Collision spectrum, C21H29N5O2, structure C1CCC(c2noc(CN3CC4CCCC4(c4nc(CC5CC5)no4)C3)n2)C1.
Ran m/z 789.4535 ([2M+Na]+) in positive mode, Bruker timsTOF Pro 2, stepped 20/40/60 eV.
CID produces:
MAJOR at m/z 406.221 [C21H29N5NaO2+].
MODERATE at m/z 246.161 [C14H20N3O+].
Collision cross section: 272.7
